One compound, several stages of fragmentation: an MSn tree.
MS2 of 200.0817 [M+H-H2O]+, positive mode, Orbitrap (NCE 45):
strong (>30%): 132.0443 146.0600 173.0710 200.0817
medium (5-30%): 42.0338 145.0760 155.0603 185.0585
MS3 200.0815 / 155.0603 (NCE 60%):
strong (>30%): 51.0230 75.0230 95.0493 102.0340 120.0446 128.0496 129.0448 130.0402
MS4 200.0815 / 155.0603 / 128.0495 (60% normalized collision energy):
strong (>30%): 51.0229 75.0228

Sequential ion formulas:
C11H10N3O+, minus CH3NO gives C10H7N2+, minus CHN gives C9H6N+
1. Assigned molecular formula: C11H11N3O2
2. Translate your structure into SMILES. Cn1cc(Nc2ccccc2)c(C(=O)O)n1
